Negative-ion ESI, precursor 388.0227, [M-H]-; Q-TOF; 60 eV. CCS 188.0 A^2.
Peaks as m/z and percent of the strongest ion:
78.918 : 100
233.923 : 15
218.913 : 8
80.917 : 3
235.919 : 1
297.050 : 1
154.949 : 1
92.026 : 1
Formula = C15H20BrNO4S
Smiles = O=C(O)C1CCCCCCC1NS(=O)(=O)c1cccc(Br)c1
